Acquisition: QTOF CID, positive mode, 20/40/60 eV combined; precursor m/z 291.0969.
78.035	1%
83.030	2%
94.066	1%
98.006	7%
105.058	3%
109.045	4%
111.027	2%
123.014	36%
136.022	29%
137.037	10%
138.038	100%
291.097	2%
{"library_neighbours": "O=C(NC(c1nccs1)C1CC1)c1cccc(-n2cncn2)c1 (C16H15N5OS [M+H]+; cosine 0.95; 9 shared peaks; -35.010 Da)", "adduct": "[M+H]+", "formula": "C15H15FN2OS", "precursor_ion": "C15H16FN2OS+", "fragments": "109.045 C7H6F+", "smiles": "Cc1ccc(F)c(C(=O)NC(c2nccs2)C2CC2)c1"}
